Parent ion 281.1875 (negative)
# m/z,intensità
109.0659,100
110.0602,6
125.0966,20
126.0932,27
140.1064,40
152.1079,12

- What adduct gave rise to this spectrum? [M-H]-
- Formula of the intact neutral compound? C15H26N2O3
- Give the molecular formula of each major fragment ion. 152.1079 C9H14NO-; 140.1064 C8H14NO-; 126.0932 C7H12NO-; 125.0966 C8H13O-; 109.0659 C7H9O-
- SMILES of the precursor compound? CC(CC(=O)O)N1CCN(C(=O)CC2CCCC2)CC1
- Instrument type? Bruker timsTOF Pro 2
- Energy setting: 60 eV
- CCS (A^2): 177.6
